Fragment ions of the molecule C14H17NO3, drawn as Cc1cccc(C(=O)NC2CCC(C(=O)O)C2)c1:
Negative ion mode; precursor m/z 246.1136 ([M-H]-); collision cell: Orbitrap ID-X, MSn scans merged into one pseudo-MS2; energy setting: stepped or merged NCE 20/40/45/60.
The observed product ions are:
S (> 30 %): 246.1130 [C14H16NO3-], 202.1233 [C13H16NO-] | M (5–30 %): 91.0552 [C7H7-], 41.9983 [CNO-] | W (≤ 5 %): 134.0609 [C8H8NO-], 111.0449 [C6H7O2-]
